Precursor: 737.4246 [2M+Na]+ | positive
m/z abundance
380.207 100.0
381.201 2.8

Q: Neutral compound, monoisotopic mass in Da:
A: 357.2165
Q: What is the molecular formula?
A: C19H27N5O2
Q: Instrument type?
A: Bruker timsTOF Pro 2
Q: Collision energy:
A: 40 eV
Q: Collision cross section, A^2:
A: 270.7
